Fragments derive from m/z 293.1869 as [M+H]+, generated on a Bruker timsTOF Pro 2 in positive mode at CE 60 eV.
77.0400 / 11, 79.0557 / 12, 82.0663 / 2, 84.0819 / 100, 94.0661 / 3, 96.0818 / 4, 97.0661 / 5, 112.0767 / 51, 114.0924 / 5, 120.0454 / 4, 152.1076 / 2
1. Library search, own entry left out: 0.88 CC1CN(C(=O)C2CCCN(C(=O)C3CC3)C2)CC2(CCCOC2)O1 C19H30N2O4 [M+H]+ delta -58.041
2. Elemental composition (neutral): C16H24N2O3
3. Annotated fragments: 112.0767 C6H10NO+; 84.0819 C5H10N+; 79.0557 C6H7+
4. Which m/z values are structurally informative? 84.0819 = tetrahydropyridinium (piperidine type)
5. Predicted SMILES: O=C(NC1CC2CCC1O2)C1CCCN(C(=O)C2CC2)C1
